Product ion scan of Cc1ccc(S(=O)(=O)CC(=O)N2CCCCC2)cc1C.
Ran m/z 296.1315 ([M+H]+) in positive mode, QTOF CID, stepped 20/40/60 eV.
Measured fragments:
<pre>
70.065: 76
77.039: 81
79.054: 76
84.081: 100
86.097: 521
103.055: 57
105.070: 338
112.076: 66
126.092: 27
127.100: 71
153.038: 111
169.033: 63
296.132: 999
</pre>
Ion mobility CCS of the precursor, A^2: 168.8
